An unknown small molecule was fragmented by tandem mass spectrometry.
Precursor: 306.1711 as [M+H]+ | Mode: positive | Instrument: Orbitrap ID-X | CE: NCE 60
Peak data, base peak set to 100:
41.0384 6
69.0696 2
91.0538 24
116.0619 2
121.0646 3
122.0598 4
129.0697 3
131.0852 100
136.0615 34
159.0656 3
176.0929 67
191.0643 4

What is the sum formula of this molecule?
C18H19N5
Tentative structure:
c1ccc2c(c1)CCCC2Nc1ncnc2c1ncn2C1CC1
